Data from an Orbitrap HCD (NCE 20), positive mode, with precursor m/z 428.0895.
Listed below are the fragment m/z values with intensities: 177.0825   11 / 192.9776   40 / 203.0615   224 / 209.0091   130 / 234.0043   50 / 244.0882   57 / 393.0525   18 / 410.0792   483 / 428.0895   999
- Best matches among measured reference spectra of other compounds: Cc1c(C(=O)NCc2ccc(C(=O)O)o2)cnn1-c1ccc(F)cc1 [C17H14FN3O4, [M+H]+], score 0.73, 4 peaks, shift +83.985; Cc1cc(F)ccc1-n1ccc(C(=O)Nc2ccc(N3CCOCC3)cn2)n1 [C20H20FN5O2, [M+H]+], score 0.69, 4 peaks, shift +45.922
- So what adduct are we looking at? [M+H]+
- What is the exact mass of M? 427.0824
- Formulas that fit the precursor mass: C22H18ClNO6 (-0.1 ppm), C21H18FN3O2S2 (-0.5 ppm), C13H22F4NO6PS (-4.5 ppm); 125 CHNOPSFCl formulas within 5 ppm
- Chemical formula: C21H18FN3O2S2
- What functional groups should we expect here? amide; alcohol; benzene ring; thiophene; pyrazole; aryl fluoride
- Report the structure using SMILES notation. Cn1nc(-c2ccc(F)cc2)cc1C(=O)NCC(O)c1ccc(-c2cccs2)s1
- Which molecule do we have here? N-(2-{[2,2'-bithiophene]-5-yl}-2-hydroxyethyl)-3-(4-fluorophenyl)-1-methyl-1H-pyrazole-5-carboxamide
